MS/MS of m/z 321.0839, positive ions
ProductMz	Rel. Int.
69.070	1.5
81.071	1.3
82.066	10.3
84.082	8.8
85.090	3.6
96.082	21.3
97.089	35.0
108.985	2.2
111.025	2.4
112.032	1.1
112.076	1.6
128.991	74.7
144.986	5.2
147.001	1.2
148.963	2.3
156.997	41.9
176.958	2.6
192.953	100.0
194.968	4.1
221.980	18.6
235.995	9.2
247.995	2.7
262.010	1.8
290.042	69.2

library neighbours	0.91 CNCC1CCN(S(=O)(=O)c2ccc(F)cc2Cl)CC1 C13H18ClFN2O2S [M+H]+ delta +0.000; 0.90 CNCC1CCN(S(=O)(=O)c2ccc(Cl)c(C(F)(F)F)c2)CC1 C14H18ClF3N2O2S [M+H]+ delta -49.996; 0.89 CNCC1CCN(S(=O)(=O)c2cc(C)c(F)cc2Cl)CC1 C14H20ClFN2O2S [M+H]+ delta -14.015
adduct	[M+H]+
neutral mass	320.0762
formula	C13H18ClFN2O2S
name	{[1-(2-chloro-5-fluorobenzenesulfonyl)piperidin-4-yl]methyl}(methyl)amine
smiles	CNCC1CCN(S(=O)(=O)c2cc(F)ccc2Cl)CC1
instrument	Bruker timsTOF Pro 2
collision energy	40 eV
ccs	166.1
